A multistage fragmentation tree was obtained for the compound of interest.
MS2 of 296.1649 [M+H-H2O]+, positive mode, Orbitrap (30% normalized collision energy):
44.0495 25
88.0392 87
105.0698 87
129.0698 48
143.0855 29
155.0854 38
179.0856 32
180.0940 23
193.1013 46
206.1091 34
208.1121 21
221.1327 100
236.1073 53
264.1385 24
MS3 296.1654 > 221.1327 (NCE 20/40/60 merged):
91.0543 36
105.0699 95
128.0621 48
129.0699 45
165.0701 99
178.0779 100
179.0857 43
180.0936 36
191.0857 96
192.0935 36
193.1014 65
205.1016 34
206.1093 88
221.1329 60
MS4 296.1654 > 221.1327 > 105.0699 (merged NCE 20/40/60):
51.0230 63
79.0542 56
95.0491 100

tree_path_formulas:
C19H22NO2+ -(C2H5NO2)-> C17H17+ -(C9H8)-> C8H9+
From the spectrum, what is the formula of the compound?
C19H23NO3
Structure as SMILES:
Cc1cccc(C#CC2(O)CCCC3C2CCN3C(=O)OC)c1
Name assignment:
Mavoglurant
